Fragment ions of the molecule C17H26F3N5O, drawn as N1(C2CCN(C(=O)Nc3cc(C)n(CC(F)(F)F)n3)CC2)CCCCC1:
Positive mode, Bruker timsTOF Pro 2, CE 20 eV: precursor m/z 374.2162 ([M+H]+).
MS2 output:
m/z (Th): 169.171 206.054 374.217
Height: 999 113 163
Ion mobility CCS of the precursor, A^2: 180.0
